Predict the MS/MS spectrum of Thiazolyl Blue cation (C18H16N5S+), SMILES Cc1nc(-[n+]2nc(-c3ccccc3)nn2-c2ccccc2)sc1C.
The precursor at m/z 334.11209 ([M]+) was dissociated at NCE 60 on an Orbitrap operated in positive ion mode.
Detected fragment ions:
95.04891 100,
77.03835 59,
58.99483 22,
105.04454 16,
53.03845 11,
85.01043 11,
127.03233 9,
51.02281 8,
126.02448 6,
57.98701 6,
42.03376 5,
91.04146 4,
84.99784 3,
100.02138 3,
99.01353 3
